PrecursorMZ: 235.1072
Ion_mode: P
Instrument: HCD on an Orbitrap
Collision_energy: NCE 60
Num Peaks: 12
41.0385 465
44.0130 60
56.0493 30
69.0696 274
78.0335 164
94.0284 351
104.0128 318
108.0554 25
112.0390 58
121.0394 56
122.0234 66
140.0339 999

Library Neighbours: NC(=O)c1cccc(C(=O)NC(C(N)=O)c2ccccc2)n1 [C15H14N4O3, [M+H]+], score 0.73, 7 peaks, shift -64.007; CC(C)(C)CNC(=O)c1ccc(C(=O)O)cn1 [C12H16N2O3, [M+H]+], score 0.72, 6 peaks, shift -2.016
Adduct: [M+H]+
Candidate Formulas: C10H16F2N2S (-1.3 ppm), C7H15ClN6O (+1.4 ppm), C6H15N6O2P (+2.2 ppm), C12H14N2O3 (-2.2 ppm), C7H14F4N2O2 (+3.3 ppm)
Formula: C12H14N2O3
Fragments: 122.0234 C6H4NO2+, 121.0394 C6H5N2O+, 104.0128 C6H2NO+, 94.0284 C5H4NO+, 78.0335 C5H4N+, 69.0696 C5H9+, 44.0130 CH2NO+, 41.0385 C3H5+
Smiles: CC1(NC(=O)c2cccc(C(=O)O)n2)CCC1
